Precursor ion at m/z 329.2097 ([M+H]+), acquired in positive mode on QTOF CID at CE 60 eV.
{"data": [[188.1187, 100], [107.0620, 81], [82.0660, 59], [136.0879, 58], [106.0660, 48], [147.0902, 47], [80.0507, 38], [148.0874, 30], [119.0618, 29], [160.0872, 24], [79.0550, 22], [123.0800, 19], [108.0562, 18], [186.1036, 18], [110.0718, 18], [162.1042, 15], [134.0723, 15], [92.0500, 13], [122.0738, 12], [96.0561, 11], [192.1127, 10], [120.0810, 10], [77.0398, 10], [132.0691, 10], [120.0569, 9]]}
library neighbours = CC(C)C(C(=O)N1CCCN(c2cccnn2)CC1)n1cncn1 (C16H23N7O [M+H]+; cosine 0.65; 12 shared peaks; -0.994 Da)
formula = C17H24N6O
fragments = 188.1187 C11H14N3+, 160.0872 C9H10N3+, 148.0874 C8H10N3+, 136.0879 C7H10N3+, 119.0618 C7H7N2+, 107.0620 C6H7N2+, 82.0660 C5H8N+, 80.0507 C5H6N+
smiles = COCc1nc(C)cc(N2CCC(c3nncn3C3CC3)CC2)n1
